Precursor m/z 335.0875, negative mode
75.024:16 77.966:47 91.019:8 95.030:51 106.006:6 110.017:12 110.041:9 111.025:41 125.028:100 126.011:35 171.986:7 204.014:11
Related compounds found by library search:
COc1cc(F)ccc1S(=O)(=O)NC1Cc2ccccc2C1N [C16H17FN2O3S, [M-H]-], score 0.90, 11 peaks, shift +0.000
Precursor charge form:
[M-H]-
Possible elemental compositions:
C16H17FN2O3S (+1.1 ppm), C16H15ClF2N4 (-1.6 ppm), C13H15F3N2O5 (+4.4 ppm), C12H16F3N4O2P (-4.5 ppm), C9H20ClF2N4O3P (+5.4 ppm); 93 CHNOPSFCl formulas within 10 ppm
Anyone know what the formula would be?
C16H17FN2O3S
For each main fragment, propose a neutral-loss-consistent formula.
204.014 C7H7FNO3S-, 111.025 C6H4FO-, 110.017 C6H3FO-, 95.030 C6H4F-, 91.019 C6H3O-, 77.966 NO2S-, 75.024 C6H3-
Tentative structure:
COc1c(F)cccc1S(=O)(=O)NC1Cc2ccccc2C1N
Which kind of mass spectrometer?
Bruker timsTOF Pro 2
CE:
60 eV
Collision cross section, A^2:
173.1
